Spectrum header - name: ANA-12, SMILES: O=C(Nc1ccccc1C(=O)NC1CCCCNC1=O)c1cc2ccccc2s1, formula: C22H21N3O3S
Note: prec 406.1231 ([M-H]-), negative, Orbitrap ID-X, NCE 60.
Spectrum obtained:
41.9981:103[CNO-] 56.9800:26 133.0115:999[C8H5S-] 161.0355:220[C8H5N2O2-]
